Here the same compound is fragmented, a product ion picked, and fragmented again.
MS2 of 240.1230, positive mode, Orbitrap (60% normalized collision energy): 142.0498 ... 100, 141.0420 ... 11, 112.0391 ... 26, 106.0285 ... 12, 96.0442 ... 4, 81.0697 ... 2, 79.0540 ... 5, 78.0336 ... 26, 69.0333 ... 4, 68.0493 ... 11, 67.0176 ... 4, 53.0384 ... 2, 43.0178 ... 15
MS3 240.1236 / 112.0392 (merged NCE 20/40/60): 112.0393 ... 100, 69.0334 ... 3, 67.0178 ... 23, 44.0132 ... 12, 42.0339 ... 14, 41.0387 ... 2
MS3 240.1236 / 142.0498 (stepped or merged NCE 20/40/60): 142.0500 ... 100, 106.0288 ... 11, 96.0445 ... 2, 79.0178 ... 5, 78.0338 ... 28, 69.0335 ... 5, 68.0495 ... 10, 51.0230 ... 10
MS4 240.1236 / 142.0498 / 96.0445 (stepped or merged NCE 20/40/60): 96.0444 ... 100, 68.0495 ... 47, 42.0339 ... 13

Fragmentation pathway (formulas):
C12H18NO4+, minus C7H12O2 gives C5H6NO2+
C12H18NO4+, minus C6H10O gives C6H8NO3+, minus CH2O2 gives C5H6NO+
Note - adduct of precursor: [M+H]+. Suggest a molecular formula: C12H17NO4. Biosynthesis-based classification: Alkaloids / Nicotinic acid alkaloids / Pyridine alkaloids. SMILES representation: Cc1cc2c(c(=O)[nH]1)OC(C(O)CC(C)C)O2. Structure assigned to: Dihydroisoflavipucine. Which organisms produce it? Aspergillus terreus.
